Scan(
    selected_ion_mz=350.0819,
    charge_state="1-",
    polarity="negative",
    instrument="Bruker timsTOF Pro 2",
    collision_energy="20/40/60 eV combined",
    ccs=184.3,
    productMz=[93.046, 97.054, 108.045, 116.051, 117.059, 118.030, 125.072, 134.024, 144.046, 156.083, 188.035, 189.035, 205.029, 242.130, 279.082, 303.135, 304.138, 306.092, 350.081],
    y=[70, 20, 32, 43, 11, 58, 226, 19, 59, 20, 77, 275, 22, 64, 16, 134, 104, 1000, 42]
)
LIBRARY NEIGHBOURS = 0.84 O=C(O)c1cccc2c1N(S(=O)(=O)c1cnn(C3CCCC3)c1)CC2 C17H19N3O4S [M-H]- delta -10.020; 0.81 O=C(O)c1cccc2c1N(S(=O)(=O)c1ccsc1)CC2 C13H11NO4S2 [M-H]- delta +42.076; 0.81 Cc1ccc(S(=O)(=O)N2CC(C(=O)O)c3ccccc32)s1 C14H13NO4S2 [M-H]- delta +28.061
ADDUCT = [M-H]-
FORMULA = C15H17N3O5S
FRAGMENTS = 306.092 C14H16N3O3S-, 144.046 C9H6NO-, 125.072 C6H9N2O-, 118.030 C7H4NO-, 116.051 C8H6N-, 108.045 C6H6NO-, 93.046 C5H5N2-
SMILES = COCCn1cc(S(=O)(=O)N2CCc3cccc(C(=O)O)c32)cn1
NAME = 1-{[1-(2-methoxyethyl)-1H-pyrazol-4-yl]sulfonyl}-2,3-dihydro-1H-indole-7-carboxylic acid
